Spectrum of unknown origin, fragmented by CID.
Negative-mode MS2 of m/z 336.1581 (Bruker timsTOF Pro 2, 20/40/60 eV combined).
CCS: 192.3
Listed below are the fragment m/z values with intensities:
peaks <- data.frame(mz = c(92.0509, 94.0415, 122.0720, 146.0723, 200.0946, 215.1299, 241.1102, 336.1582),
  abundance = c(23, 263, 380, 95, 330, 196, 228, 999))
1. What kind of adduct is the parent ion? [M-H]-
2. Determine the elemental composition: C17H19N7O
3. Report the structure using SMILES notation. Cc1cc(C)nc(-n2cc(C(=O)Nc3ccnnc3)c(C(C)C)n2)n1
4. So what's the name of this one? 1-(4,6-dimethylpyrimidin-2-yl)-3-(propan-2-yl)-N-(pyridazin-4-yl)-1H-pyrazole-4-carboxamide
